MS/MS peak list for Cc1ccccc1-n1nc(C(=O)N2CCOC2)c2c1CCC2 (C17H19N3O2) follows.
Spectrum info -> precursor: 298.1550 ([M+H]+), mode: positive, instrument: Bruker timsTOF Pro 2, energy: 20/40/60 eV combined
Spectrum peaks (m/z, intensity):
- DOMINANT: 225.103 [C14H13N2O+]
- INTERMEDIATE: 91.054 [C7H7+]	169.077 [C11H9N2+]	170.097	298.156 [C17H20N3O2+]
- MINOR: 130.065	142.066	156.077	168.076	181.079	182.086
Collision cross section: 170.1
